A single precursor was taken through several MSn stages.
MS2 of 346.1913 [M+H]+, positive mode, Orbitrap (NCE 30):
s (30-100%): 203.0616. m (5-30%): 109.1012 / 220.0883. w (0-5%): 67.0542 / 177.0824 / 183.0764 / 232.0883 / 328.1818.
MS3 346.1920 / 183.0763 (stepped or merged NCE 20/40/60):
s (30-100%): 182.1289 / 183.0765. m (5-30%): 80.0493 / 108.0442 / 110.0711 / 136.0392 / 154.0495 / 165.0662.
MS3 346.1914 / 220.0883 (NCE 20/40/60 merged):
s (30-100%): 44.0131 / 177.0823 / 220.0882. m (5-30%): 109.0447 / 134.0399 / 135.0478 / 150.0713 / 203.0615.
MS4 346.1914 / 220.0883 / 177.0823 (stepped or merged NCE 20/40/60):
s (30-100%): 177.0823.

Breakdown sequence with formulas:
C19H25FN3O2+, minus C8H14O gives C11H11FN3O+, minus CHNO gives C10H10FN2+
formula: C19H24FN3O2
smiles: Cn1cc(-c2ccc(F)c(C(=O)NCC3(C)CCCCC3O)c2)cn1
